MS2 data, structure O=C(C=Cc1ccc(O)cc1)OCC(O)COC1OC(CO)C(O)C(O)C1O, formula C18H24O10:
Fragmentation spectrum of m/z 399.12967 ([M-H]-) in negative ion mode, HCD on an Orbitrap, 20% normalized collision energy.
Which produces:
#mz;Height
119.04954;8
145.02870;22
163.03922;100
399.12886;77
